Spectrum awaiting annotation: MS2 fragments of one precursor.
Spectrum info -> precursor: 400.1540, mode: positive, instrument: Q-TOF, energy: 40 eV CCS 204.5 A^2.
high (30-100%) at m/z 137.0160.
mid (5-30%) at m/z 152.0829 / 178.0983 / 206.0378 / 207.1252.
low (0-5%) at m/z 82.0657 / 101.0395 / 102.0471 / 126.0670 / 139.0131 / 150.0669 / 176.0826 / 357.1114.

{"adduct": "[M+H]+", "neutral_mass": "399.1462", "formula": "C20H22ClN5O2", "rdbe": "12", "groups": "methoxy; tertiary amine; aniline nitrogen; benzene ring; piperazine; pyrimidine; aryl chloride", "smiles": "n1ccc(OC)nc1N1CCN(Cc2nc(C)c(-c3ccc(Cl)cc3)o2)CC1"}
